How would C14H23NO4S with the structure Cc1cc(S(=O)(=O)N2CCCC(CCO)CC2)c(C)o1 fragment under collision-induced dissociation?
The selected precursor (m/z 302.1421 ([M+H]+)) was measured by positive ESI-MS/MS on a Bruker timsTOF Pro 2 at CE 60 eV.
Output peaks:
MAJOR: 82.066 [C5H8N+]	83.086 [C6H11+]	96.082 [C6H10N+]	98.097 [C6H12N+]	110.097 [C7H12N+]	111.045	112.113 [C7H14N+] | MODERATE: 70.066 [C4H8N+]	77.039 [C6H5+]	79.055 [C6H7+]	81.070 [C6H9+]	84.081 [C5H10N+]	91.054 [C7H7+]	94.066 [C6H8N+]	124.114 [C8H14N+]	126.128 [C8H16N+]
CCS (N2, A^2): 165.2
